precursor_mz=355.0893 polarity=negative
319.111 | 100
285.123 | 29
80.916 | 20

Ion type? [M+Cl]-. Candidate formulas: C16H20N2O3S (+1.4 ppm), C11H23F3N2OS2 (-1.5 ppm), C10H21N6O2PS (+4.6 ppm), C9H14F6N6 (+4.6 ppm); 29 CHNOPSFCl formulas within 5 ppm. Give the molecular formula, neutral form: C16H20N2O3S. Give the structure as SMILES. Cc1cc(C)c(NC(=O)CN2C(=O)CSC(C)C2=O)c(C)c1. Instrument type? Orbitrap ID-X. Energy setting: 20% (normalized).
